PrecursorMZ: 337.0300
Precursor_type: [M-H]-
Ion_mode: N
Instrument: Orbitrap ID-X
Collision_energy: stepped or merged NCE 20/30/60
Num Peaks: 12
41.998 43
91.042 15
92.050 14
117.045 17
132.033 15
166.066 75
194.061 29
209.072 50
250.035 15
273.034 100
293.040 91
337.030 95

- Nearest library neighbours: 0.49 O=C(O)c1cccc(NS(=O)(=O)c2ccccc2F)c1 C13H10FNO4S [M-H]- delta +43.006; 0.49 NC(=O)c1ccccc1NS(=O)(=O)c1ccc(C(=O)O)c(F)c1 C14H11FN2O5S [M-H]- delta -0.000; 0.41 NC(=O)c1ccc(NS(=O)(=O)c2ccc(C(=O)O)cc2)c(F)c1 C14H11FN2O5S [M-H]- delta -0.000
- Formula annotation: C14H11FN2O5S
- Assigned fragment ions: 293.040 C13H10FN2O3S-, 273.034 C13H9N2O3S-, 250.035 C12H9FNO2S-, 117.045 C7H5N2-, 92.050 C6H6N-, 91.042 C6H5N-, 41.998 CNO-
- Assigned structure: NC(=O)c1ccccc1NS(=O)(=O)c1ccc(C(=O)O)cc1F
